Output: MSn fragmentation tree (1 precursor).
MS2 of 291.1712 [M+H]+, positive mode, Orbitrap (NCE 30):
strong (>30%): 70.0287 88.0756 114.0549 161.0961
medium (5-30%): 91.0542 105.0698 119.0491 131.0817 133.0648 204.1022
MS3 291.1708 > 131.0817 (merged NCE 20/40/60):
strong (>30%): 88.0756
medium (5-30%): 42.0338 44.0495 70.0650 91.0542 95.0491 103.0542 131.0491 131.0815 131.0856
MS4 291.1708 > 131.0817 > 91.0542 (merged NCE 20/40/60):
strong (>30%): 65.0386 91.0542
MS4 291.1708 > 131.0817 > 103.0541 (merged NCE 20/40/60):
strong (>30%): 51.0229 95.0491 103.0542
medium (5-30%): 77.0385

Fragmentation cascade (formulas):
C16H23N2O3+ -(C11H12O)-> C5H11N2O2+
Q: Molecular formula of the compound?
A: C16H22N2O3
Q: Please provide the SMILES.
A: O1CCN(C(=O)NCC2(c3ccccc3OC)CC2)CC1
